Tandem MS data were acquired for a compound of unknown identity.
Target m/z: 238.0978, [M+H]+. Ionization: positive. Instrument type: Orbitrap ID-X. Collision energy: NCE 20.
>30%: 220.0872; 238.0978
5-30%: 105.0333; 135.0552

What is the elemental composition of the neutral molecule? C14H11N3O. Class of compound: Pyrrolopyridines. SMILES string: O=C(Nc1cc2cc[nH]c2cn1)c1ccccc1. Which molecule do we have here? OAC1.
